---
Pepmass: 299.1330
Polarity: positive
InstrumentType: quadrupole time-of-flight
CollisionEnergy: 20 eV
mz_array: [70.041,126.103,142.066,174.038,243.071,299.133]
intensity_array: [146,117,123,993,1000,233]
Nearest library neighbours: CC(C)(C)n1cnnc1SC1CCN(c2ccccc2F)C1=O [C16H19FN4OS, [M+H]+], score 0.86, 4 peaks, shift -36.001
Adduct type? [M+H]+
Which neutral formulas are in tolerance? C10H17F3N4O3 (+1.5 ppm), C16H18N4S (+1.7 ppm), C12H24ClFN2OS (-8.3 ppm); 31 CHNOPSFCl formulas within 10 ppm
Chemical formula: C16H18N4S
SMILES: CC(C)(C)n1cnnc1SCc1cnc2ccccc2c1
